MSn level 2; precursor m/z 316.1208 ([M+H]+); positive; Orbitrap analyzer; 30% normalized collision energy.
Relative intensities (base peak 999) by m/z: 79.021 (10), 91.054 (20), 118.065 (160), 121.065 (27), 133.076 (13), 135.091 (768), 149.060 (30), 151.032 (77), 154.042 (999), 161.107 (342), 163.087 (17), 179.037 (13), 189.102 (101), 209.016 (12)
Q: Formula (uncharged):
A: C17H18ClN3O
Q: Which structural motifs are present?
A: amide, aniline nitrogen, benzene ring, aryl chloride
Q: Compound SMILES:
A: CC(=NNC(=O)C(C)Nc1cccc(Cl)c1)c1ccccc1
